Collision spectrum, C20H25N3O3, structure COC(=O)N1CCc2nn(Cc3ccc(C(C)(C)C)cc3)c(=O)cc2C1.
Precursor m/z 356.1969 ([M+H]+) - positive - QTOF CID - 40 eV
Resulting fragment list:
91.055 4 C7H7+
105.070 15
107.086 3
117.070 8 C9H9+
119.086 19 C9H11+
132.094 26 C10H12+
147.117 100 C11H15+
CCS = 194.3
